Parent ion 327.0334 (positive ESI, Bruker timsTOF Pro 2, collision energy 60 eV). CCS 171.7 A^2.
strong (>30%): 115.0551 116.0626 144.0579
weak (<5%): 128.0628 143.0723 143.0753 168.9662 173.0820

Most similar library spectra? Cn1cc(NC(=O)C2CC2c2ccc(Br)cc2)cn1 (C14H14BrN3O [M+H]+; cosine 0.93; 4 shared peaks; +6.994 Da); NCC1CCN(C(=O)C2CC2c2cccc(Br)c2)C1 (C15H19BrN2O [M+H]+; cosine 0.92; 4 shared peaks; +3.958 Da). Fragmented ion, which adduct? [M+H]+. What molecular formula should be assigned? C13H15BrN2O3. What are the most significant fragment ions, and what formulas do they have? 144.0579 C10H8O+; 116.0626 C9H8+; 115.0551 C9H7+. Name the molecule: 2-{[2-(3-bromophenyl)cyclopropyl]formamido}ethyl carbamate. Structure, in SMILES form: NC(=O)OCCNC(=O)C1CC1c1cccc(Br)c1.
